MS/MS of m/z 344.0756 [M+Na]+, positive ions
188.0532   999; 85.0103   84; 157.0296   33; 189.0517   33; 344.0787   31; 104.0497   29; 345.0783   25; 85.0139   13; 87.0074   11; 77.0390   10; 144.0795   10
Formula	C16H19NO2S2
Fragments	188.0532 C11H10NS+; 157.0296 C5H10NaO2S+; 85.0103 C4H5S+
Smiles	Cc1nc(-c2ccccc2)sc1CS(=O)(=O)C1CCCC1
Instrument	Bruker timsTOF Pro 2
Collision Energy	20/40/60 eV combined
Ccs	183.8
